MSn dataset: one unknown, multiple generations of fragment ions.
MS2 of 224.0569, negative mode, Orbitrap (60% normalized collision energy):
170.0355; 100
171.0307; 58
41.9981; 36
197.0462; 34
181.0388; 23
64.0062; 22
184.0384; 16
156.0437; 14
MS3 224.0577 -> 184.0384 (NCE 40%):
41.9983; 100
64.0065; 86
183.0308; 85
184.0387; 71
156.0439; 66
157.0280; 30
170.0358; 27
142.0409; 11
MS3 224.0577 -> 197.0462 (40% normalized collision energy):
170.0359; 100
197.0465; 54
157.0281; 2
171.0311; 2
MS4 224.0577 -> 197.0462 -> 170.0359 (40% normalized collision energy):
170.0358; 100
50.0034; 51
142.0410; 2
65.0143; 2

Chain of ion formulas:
C11H6N5O- -(C2H2N)-> C9H4N4O-
C11H6N5O- -(CHN)-> C10H5N4O- -(CHN)-> C9H4N3O-
1. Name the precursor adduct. [M-H]-
2. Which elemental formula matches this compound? C11H7N5O
3. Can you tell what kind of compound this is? Pyrazolylpyridines
4. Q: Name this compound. KDM4D-IN-1
5. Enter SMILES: Cc1nn2c([nH]c(=O)c3cccnc32)c1C#N
